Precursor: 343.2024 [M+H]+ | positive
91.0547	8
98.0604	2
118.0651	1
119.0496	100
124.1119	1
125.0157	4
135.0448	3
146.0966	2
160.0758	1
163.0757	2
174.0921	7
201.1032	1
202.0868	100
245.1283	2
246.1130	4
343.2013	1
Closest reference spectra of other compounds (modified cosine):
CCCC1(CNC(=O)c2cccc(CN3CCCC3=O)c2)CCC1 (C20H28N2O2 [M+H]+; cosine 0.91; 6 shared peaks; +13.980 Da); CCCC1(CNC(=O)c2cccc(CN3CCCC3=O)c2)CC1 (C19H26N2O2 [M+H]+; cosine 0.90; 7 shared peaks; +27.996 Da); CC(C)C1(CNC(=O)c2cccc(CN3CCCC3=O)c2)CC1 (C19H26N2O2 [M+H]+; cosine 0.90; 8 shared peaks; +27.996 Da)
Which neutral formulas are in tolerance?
C20H26N2O3 (+2.3 ppm), C14H28F2N2O5 (-4.4 ppm), C16H30F3O2P (+4.6 ppm); 39 CHNOPSFCl formulas within 10 ppm
Provide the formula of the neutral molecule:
C20H26N2O3
Loss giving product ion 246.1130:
C6H11N
Any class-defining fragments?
91.0547 = benzyl/tropylium
Functional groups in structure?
amide; lactam; benzene ring; morpholine
Structure, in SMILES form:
O=C1CCCN1Cc1cccc(C(=O)N2CCOC3CCCCC32)c1
MS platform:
Bruker timsTOF Pro 2
Energy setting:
40 eV
CCS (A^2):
182.7
